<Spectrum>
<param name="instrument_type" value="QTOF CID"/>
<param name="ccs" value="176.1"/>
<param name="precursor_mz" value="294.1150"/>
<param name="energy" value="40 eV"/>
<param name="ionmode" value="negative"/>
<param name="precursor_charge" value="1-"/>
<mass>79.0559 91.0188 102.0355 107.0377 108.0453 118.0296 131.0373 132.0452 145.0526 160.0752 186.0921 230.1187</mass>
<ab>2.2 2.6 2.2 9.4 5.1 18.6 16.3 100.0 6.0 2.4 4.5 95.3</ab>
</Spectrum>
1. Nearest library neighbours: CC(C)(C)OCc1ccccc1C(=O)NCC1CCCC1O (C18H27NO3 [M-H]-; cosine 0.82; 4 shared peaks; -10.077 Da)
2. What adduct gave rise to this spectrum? [M-H]-
3. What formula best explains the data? C15H18FNO4
4. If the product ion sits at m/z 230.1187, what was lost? CHFO2
5. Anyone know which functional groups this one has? carboxylic acid; amide; benzene ring; aryl fluoride
6. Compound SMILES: CC1CCC(CCC(=O)Nc2ccc(C(=O)O)cc2F)O1
7. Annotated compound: 3-fluoro-4-[3-(5-methyloxolan-2-yl)propanamido]benzoic acid
